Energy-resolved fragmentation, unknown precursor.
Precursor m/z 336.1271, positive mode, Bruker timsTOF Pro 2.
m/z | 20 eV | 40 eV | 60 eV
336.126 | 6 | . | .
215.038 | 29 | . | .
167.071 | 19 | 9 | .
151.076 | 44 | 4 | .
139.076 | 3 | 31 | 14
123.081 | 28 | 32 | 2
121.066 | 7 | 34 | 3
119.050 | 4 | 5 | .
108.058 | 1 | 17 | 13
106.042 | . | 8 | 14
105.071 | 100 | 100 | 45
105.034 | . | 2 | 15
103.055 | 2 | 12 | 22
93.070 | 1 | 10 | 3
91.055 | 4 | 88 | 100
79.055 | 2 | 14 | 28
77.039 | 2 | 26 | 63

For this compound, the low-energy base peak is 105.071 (C8H9+) and the high-energy base peak is 91.055 (C7H7+).
Adduct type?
[M+H]+
Main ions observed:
215.038 C9H11O4S+; 151.076 C9H11O2+; 139.076 C8H11O2+; 123.081 C8H11O+; 121.066 C8H9O+; 108.058 C7H8O+; 106.042 C7H6O+; 105.071 C8H9+
Chemical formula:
C17H21NO4S
Canonical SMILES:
COc1cc(S(=O)(=O)NCCc2ccccc2)c(OC)cc1C
